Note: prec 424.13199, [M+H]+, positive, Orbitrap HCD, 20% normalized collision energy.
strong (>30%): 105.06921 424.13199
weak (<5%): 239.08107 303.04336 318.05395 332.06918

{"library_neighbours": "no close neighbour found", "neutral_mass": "423.1253", "formula": "C22H21N3O4S", "fragments": "105.06921 C8H9+", "rdbe": "14", "groups": "lactam; sulfonamide; benzene ring; pyridine", "smiles": "CCN1C(=O)c2cc(S(=O)(=O)NCc3cccc(C)c3)ccc2Oc2cccnc21"}
